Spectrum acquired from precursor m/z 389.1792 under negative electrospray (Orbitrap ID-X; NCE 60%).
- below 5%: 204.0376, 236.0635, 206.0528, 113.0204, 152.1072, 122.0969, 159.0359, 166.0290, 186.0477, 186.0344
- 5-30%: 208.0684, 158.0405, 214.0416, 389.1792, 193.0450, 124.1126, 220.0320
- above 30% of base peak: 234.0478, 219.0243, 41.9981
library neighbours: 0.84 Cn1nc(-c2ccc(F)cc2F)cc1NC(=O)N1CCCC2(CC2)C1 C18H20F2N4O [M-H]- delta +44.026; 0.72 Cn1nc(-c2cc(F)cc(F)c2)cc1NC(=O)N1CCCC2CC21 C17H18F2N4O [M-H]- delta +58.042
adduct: [M-H]-
formula: C20H24F2N4O2
precursor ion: C20H23F2N4O2-
fragments: 208.0684 C10H8F2N3-; 206.0528 C10H6F2N3-; 204.0376 C10H4F2N3-; 158.0405 C10H5FN-; 152.1072 C9H14NO-; 124.1126 C8H14N-; 113.0204 C6H3F2-; 41.9981 CNO-
smiles: Cn1nc(-c2ccc(F)cc2F)cc1NC(=O)N1CCCC2(CCOCC2)C1
